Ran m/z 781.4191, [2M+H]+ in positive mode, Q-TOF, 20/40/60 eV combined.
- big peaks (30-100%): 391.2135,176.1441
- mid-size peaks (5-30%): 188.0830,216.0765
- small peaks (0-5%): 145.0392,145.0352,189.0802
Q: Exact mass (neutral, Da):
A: 390.2056
Q: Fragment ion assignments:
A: 391.2135 C23H27N4O2+, 216.0765 C11H10N3O2+, 188.0830 C10H10N3O+, 176.1441 C12H18N+
Q: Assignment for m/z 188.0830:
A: C10H10N3O+
Q: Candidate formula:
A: C23H26N4O2
Q: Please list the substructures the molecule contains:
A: amide, benzene ring, pyrrolidine, pyrazole
Q: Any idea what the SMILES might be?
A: CC(NC(=O)c1[nH]nc2ccccc12)C(=O)N1CC(c2ccccc2)C(C)(C)C1
